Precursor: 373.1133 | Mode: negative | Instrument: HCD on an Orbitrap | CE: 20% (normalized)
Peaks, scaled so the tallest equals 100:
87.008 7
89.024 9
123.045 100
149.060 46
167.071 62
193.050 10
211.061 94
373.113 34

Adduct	[M-H]-
Formula	C16H22O10
Smiles	O=C(O)C1=COC(OC2OC(CO)C(O)C(O)C2O)C2C(CO)=CCC12
Name	Geniposidic acid
Reported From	Eucommia ulmoides, Gardenia jasminoides and others
